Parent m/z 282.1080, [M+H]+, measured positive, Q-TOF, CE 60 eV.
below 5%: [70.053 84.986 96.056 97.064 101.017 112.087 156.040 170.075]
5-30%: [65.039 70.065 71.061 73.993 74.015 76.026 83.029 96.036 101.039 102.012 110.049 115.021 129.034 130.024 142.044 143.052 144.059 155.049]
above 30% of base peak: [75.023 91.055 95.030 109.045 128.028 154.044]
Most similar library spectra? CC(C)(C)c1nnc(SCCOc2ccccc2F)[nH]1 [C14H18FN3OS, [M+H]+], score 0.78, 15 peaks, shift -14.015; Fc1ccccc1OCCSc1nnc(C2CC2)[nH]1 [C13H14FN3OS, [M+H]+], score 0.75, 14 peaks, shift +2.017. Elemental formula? C13H16FN3OS. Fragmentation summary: 109.045 C7H6F+; 95.030 C6H4F+; 75.023 C6H3+. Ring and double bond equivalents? 7. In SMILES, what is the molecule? CC(C)c1nnc(SCCOc2ccc(F)cc2)[nH]1.
